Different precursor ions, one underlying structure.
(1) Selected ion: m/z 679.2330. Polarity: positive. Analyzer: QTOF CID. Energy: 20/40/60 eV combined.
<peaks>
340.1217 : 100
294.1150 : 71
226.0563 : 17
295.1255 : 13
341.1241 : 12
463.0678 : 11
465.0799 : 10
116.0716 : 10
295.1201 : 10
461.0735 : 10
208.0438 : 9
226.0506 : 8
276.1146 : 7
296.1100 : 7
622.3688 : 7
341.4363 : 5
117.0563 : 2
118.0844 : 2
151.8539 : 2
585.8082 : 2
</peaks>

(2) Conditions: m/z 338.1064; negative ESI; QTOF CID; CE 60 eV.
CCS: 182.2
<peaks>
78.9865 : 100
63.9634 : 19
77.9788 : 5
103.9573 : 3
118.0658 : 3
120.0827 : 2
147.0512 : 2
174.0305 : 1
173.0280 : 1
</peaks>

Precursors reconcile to 339.1129 from 679.2330 as [2M+H]+; 339.1137 from 338.1064 as [M-H]-.
Which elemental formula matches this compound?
C16H21NO5S
Exercise: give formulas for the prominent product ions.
from the [2M+H]+ precursor, 340.1217 C16H22NO5S+; 294.1150 C15H20NO3S+; 208.0438 C10H10NO2S+
Enter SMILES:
C1(S(=O)(=O)CC(=O)Nc2cccc(C(C)C(=O)O)c2)CCCC1
